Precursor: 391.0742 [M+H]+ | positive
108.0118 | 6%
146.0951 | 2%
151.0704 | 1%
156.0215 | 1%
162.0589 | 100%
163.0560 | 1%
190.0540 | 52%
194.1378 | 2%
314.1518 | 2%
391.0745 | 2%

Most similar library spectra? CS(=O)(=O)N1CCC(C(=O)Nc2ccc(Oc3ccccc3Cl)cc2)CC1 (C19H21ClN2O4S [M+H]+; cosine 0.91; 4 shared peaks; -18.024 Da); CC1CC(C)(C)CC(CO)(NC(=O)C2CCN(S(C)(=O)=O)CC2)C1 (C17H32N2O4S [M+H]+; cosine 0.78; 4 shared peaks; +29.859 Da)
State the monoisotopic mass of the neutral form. 390.0652
Candidate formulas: C15H19ClN2O6S (+4.3 ppm), C20H19ClO4S (-6.0 ppm), C17H15F4O4P (+6.4 ppm), C14H14ClF3N6S (+7.2 ppm), C13H10F4N6O4 (-7.8 ppm); 213 CHNOPSFCl formulas within 10 ppm
Best-fit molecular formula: C15H19ClN2O6S
Which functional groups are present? carboxylic acid; amide; sulfonamide; benzene ring; piperidine; aryl chloride
Can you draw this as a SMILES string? CS(=O)(=O)N1CCC(C(=O)Nc2ccc(OCC(=O)O)c(Cl)c2)CC1
Which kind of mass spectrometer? Bruker timsTOF Pro 2
Collision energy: 20 eV
CCS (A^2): 148.7
